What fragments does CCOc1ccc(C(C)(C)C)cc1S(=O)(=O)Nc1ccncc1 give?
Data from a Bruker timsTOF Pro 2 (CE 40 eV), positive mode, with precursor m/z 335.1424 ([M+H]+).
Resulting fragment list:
intense, > 30 %: 291.080 [C14H15N2O3S+] 157.007 [C5H5N2O2S+] 95.061 [C5H7N2+]
moderate, 5–30 %: 335.143 [C17H23N2O3S+] 149.097 [C10H13O+] 148.089 [C10H12O+] 121.065 [C8H9O+] 94.053 [C5H6N2+]
CCS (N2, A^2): 185.7
